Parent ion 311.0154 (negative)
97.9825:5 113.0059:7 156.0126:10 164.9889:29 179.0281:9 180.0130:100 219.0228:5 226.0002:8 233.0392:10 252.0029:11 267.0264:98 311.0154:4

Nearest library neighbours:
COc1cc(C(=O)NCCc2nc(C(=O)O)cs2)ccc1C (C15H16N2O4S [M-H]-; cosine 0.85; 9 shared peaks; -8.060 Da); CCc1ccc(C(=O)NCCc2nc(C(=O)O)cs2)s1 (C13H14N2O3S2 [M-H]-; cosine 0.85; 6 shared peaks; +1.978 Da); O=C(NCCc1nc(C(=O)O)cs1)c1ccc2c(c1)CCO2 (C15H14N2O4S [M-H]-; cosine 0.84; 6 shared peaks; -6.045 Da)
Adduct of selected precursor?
[M-H]-
What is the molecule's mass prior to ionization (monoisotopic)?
312.0238
Formulas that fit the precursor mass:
C15H8F4OS (-1.7 ppm), C12H12N2O4S2 (-3.8 ppm), C7H16Cl2FN2O4P (+5.8 ppm), C9H5FN6O6 (-8.9 ppm); 93 CHNOPSFCl formulas within 10 ppm
Neutral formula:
C12H12N2O4S2
Q: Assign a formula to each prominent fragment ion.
267.0264 C11H11N2O2S2-, 252.0029 C10H8N2O2S2-, 164.9889 C7H3NO2S-, 156.0126 C6H6NO2S-, 113.0059 C5H5OS-
Functional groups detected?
carboxylic acid, amide, methoxy, thiophene, thiazole
Annotation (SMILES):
COc1csc(C(=O)NCCc2nc(C(=O)O)cs2)c1
Which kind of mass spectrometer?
Bruker timsTOF Pro 2
CE:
stepped 20/40/60 eV
Collision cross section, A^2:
180.2
